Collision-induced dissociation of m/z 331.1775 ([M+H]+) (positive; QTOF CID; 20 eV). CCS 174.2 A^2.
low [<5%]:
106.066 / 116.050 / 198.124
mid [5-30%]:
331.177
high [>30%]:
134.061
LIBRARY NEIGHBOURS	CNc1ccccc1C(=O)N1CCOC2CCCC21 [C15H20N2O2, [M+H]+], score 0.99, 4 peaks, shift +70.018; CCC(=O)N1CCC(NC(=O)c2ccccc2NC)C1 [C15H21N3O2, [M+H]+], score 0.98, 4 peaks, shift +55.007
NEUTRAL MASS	330.1692
FORMULA	C17H22N4O3
FRAGMENTS	134.061 C8H8NO+
RDBE	9
GROUPS	amide, aniline nitrogen, benzene ring, morpholine
SMILES	CNc1ccccc1C(=O)N1CCOC(c2nnc(C(C)C)o2)C1
